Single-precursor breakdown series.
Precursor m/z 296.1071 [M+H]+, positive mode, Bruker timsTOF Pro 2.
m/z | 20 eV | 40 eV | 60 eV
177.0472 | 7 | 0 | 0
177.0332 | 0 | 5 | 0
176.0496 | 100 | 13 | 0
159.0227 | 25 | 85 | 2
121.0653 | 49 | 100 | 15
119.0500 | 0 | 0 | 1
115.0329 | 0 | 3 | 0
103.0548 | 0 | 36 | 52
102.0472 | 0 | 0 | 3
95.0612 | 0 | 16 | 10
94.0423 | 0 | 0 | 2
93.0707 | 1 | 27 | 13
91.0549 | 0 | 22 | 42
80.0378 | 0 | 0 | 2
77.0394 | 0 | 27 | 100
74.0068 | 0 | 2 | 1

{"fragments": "121.0653 C8H9O+; 103.0548 C8H7+; 95.0612 C5H7N2+; 93.0707 C7H9+; 91.0549 C7H7+; 77.0394 C6H5+", "formula": "C13H17N3O3S", "smiles": "Cc1nc(S(=O)(=O)NC(C)c2cccc(O)c2)cn1C"}
